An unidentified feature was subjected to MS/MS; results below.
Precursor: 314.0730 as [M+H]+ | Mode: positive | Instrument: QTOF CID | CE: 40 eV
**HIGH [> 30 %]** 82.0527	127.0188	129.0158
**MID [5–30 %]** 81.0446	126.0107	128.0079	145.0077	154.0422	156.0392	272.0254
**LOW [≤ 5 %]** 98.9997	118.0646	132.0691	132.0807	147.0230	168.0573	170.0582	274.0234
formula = C13H16ClN3O2S
groups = aniline nitrogen, sulfonamide, benzene ring, pyrazole, aryl chloride
smiles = CC(C)N(c1ccc(Cl)cc1)S(=O)(=O)c1cnn(C)c1
